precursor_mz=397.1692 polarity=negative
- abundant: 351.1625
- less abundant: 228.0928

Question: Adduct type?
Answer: [M+HCOO]-
Question: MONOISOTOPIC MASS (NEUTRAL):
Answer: 352.1699
Question: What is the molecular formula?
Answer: C20H21FN4O
Question: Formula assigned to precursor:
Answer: C21H22FN4O3-
Question: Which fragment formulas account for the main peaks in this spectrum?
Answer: 351.1625 C20H20FN4O-, 228.0928 C13H11FN3-
Question: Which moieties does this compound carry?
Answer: urea, benzene ring, aryl fluoride
Question: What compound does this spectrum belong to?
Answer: N-(cyclohex-3-en-1-yl)-3-(3-fluorophenyl)-5H,6H,7H,8H-pyrido[4,3-c]pyridazine-6-carboxamide
Question: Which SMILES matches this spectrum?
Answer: O=C(NC1CC=CCC1)N1CCc2nnc(-c3cccc(F)c3)cc2C1
Question: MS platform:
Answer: Bruker timsTOF Pro 2
Question: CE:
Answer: 20 eV
Question: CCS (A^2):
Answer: 199.4
